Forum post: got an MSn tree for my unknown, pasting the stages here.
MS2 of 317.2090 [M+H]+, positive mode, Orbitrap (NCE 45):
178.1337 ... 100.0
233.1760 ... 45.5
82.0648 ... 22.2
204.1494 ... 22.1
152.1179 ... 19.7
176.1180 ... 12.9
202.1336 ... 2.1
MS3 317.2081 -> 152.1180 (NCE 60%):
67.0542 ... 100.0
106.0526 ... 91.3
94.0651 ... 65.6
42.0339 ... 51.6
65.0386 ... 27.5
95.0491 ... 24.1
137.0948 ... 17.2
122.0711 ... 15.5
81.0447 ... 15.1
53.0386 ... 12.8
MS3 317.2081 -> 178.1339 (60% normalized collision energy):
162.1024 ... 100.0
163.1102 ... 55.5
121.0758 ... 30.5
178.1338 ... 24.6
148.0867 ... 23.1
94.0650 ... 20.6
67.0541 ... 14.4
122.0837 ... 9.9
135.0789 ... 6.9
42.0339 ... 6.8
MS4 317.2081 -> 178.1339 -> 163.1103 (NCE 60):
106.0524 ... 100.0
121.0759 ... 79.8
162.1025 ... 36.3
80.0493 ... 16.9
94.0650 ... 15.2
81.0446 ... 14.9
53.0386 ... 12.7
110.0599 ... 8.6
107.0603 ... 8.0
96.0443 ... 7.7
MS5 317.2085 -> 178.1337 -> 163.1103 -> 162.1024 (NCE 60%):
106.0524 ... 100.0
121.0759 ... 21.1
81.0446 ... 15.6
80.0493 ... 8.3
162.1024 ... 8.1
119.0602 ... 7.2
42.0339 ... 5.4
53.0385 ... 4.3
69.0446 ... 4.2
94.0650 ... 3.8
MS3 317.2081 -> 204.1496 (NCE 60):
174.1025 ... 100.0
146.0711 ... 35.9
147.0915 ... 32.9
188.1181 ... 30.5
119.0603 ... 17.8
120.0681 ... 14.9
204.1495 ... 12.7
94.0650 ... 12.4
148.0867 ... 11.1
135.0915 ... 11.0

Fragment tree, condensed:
C16H25N6O+ -(C8H11N3O)-> C8H14N3+
C16H25N6O+ -(C6H9N3O)-> C10H16N3+ -(CH3)-> C9H13N3+ -(H)-> C9H12N3+
C16H25N6O+ -(C4H7N3O)-> C12H18N3+
What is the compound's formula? C16H24N6O
What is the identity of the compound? 5-ethyl-2,4-dimethyl-6-{4-[(5-methyl-1,3,4-oxadiazol-2-yl)methyl]piperazin-1-yl}pyrimidine
Canonical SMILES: CCc1c(C)nc(C)nc1N1CCN(Cc2nnc(C)o2)CC1
